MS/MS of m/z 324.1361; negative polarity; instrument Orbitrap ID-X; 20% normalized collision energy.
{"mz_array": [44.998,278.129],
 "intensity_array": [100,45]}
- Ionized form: [M+HCOO]-
- Formulas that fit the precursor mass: C17H17N3O (+2.6 ppm), C15H22NO2P (-3.3 ppm), C7H18FN9S (-3.9 ppm), C16H22ClNO (-3.9 ppm), C7H15F2N9O (+4.1 ppm); 9 CHNOPSFCl formulas within 5 ppm
- Composition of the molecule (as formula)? C17H17N3O
- Precursor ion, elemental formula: C18H18N3O3-
- Fragment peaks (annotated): 278.129 C17H16N3O-
- What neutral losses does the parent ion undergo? CH2O2 (formic acid from the adduct) to 278.129
- Which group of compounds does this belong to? Indoles and derivatives / N-alkylindoles
- Detected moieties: ketone; benzene ring; indole; imidazole
- Report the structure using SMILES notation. Cn1cc(C(=O)C2CCc3nc[nH]c3C2)c2ccccc21
- What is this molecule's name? Ramosetron
